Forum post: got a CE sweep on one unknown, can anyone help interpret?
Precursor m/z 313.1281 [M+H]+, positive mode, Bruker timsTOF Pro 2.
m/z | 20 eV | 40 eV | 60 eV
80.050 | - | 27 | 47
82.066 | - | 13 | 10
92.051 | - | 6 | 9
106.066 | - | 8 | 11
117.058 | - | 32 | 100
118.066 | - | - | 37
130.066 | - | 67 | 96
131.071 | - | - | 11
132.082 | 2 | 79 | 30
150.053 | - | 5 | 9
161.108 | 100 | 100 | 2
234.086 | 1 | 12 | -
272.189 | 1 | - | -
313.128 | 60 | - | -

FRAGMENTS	234.086 C9H11F3N3O+; 118.066 C8H8N+; 82.066 C5H8N+
FORMULA	C14H15F3N4O
NAME	3-(1-{[3-(2,2,2-trifluoroethyl)-1,2,4-oxadiazol-5-yl]methyl}pyrrolidin-2-yl)pyridine
SMILES	FC(F)(F)Cc1noc(CN2CCCC2c2cccnc2)n1
